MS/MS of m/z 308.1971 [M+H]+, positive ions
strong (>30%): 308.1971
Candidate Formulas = C16H25N3O3 (+0.8 ppm), C14H27F2N3S (+1.5 ppm), C10H26N7O2P (+4.1 ppm); 7 CHNOPSFCl formulas within 5 ppm
Formula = C16H25N3O3
Smiles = CC(=O)Nc1ccc(OCC(O)CN2CCN(C)CC2)cc1
Name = N-{4-[2-hydroxy-3-(4-methylpiperazin-1-yl)propoxy]phenyl}acetamide
Instrument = Orbitrap ID-X
Collision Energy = NCE 20%
